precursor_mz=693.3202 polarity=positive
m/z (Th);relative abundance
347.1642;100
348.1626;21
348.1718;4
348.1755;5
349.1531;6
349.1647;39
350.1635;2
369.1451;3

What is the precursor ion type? [2M+H]+
Anyone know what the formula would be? C18H23ClN4O
Library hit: 3-(3-chlorophenyl)-1-[3-(4-ethyl-4H-1,2,4-triazol-3-yl)piperidin-1-yl]propan-1-one
Structure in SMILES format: C(CC(=O)N1CCCC(c2nncn2CC)C1)c1cccc(Cl)c1
Instrument: Bruker timsTOF Pro 2
Energy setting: 40 eV
Collision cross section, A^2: 251.0
